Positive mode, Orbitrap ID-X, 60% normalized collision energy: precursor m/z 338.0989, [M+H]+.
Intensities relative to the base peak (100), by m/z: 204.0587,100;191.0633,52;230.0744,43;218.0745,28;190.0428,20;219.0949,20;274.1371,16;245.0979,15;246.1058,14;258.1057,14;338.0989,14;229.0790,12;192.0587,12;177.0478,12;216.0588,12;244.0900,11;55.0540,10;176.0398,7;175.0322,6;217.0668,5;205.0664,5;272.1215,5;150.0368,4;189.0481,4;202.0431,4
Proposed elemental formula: C15H19N3O2S2
Enter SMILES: CC1(C)CN(c2ncnc3sc4c(c23)CCC4)CCS1(=O)=O
